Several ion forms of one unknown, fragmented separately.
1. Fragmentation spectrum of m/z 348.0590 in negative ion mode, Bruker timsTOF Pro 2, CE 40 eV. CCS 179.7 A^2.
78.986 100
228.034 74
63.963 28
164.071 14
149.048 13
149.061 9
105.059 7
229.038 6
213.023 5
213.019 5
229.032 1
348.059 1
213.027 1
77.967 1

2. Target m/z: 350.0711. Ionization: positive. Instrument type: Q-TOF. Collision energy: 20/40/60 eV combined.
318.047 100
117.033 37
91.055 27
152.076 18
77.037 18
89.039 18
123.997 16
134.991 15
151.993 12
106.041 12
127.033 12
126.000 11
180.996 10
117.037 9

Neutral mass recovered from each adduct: 349.0663 from 348.0590 as [M-H]-, 349.0638 from 350.0711 as [M+H]+.
Formula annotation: C13H19NO6S2
Which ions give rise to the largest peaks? from the [M+H]+ precursor, 318.047 C12H16NO5S2+, 117.033 C8H5O+, 91.055 C7H7+, 89.039 C7H5+, 77.037 C6H5+
Resolved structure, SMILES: COC(=O)c1ccc(C)c(S(=O)(=O)NCCCS(C)(=O)=O)c1
